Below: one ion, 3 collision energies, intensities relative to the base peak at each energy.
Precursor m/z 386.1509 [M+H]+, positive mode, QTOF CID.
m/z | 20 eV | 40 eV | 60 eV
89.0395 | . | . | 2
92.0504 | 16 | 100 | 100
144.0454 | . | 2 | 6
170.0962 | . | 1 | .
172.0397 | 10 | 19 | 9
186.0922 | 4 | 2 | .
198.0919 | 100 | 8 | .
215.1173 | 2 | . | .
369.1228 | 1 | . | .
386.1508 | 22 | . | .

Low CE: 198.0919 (C13H12NO+) most intense. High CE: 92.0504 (C6H6N+) most intense.
Q: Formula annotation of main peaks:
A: 198.0919 C13H12NO+, 172.0397 C10H6NO2+, 92.0504 C6H6N+
Q: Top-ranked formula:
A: C23H19N3O3
Q: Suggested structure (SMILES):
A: O=C(NCc1ccc(OCc2cccnc2)cc1)c1c[nH]c(=O)c2ccccc12
